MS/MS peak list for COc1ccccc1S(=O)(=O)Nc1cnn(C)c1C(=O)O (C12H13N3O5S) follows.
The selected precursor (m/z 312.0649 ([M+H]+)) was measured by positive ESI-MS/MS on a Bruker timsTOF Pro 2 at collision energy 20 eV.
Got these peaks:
96.0561 [381] <C4H6N3+>, 97.0635 [504], 123.0440 [58], 124.0505 [368] <C5H6N3O+>, 125.0065 [147] <C6H5OS+>, 136.0758 [92], 141.0538 [173], 155.0165 [1000] <C7H7O2S+>, 163.0857 [97], 171.0114 [355] <C7H7O3S+>, 189.0886 [49], 204.1147 [147], 230.0917 [60], 268.0752 [603] <C11H14N3O3S+>, 294.0550 [42] <C12H12N3O4S+>, 312.0651 [848] <C12H14N3O5S+>
CCS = 169.1
